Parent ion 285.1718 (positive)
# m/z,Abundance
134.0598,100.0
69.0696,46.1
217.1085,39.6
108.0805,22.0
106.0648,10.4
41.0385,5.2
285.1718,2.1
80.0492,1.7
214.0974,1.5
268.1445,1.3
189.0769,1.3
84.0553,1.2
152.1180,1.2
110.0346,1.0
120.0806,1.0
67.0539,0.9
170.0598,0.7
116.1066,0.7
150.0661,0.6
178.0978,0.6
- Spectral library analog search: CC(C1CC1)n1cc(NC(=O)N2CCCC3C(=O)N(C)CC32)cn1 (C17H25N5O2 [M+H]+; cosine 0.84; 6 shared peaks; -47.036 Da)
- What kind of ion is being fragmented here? [M+H]+
- Formula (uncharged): C16H20N4O
- Notes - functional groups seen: amide, pyrazole
- Elucidated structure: CC(C1CC1)n1cc(NC(=O)c2cc[nH]c2C2CC2)cn1
- Instrument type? Orbitrap ID-X
- Collision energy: NCE 30
